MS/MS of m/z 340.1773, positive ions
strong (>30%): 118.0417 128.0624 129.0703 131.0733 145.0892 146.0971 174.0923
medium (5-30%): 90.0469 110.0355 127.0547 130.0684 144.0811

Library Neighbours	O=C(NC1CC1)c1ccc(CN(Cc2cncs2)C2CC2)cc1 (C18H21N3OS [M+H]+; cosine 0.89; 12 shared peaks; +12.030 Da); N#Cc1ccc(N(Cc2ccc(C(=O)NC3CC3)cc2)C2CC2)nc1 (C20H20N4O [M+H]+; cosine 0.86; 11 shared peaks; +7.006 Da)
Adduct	[M+H]+
Formula	C18H21N5O2
Precursor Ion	C18H22N5O2+
Fragments	146.0971 C10H12N+; 145.0892 C10H11N+; 131.0733 C9H9N+; 129.0703 C10H9+; 128.0624 C10H8+
Groups	amide; benzene ring
Name	N-cyclopropyl-N-{[4-(cyclopropylcarbamoyl)phenyl]methyl}-5-methyl-2H-1,2,3-triazole-4-carboxamide
Smiles	Cc1n[nH]nc1C(=O)N(Cc1ccc(C(=O)NC2CC2)cc1)C1CC1
Instrument	Bruker timsTOF Pro 2
Collision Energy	40 eV
Ccs	191.7
